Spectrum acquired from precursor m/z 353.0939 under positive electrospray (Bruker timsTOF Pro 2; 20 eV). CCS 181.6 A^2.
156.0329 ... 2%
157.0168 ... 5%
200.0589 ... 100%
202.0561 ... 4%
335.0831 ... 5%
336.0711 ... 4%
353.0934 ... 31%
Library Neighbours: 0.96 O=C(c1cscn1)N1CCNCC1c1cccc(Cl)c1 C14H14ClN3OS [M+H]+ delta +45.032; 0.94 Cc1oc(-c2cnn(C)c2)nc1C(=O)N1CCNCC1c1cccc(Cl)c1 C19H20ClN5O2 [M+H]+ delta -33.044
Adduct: [M+H]+
Neutral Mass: 352.0858
Candidate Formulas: C12H19ClFN4O3P (-0.3 ppm), C14H16F4N2O2S (-0.7 ppm), C15H20F3O2PS (-2.1 ppm), C16H18Cl2N4O (+2.4 ppm), C17H15F3N2OS (+2.6 ppm); 125 CHNOPSFCl formulas within 10 ppm
Formula: C16H18Cl2N4O
Precursor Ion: C16H19Cl2N4O+
Fragments: 335.0831 C16H17Cl2N4+; 200.0589 C8H11ClN3O+; 157.0168 C6H6ClN2O+
Smiles: Cc1c(Cl)c(C(=O)N2CCNCC2c2cccc(Cl)c2)nn1C
